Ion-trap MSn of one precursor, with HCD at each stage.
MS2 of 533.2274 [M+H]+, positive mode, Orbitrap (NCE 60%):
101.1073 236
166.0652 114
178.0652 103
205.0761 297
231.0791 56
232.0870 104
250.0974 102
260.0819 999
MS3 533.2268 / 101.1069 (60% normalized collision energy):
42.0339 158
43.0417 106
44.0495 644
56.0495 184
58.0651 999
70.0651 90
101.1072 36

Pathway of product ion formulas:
C29H28F3N6O+, minus C24H15F3N4O gives C5H13N2+
Q: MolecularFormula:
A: C29H27F3N6O
Q: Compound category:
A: Anilides
Q: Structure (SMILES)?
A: Cc1ccc(C(=O)Nc2ccc(CN3CCN(C)CC3)c(C(F)(F)F)c2)cc1C#Cc1cnc2ccnn2c1
